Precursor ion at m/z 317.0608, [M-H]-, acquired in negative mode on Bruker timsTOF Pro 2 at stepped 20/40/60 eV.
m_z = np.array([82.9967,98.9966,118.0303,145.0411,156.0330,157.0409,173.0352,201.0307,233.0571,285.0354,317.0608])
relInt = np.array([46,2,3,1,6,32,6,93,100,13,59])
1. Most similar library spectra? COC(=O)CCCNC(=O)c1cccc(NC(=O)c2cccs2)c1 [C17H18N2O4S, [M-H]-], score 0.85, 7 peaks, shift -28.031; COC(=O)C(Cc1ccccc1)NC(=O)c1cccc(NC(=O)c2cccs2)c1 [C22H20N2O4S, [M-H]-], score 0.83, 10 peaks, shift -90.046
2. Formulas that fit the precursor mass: C15H14N2O4S (+2.0 ppm), C13H17ClFN2O2P (-6.1 ppm), C15H15ClN4S (-7.9 ppm); 77 CHNOPSFCl formulas within 10 ppm
3. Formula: C15H14N2O4S
4. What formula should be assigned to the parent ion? C15H13N2O4S-
5. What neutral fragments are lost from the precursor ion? CH4O (methanol) to 285.0354
6. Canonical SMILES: COC(=O)CNC(=O)c1cccc(NC(=O)c2cccs2)c1
